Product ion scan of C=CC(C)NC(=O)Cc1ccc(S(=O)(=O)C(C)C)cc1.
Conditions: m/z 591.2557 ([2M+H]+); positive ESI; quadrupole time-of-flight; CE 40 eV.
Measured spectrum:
(182.029,50) (C8H8NO2S+)
(200.036,3)
(200.051,5)
(242.082,4)
(296.132,100) (C15H22NO3S+)
CCS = 237.2
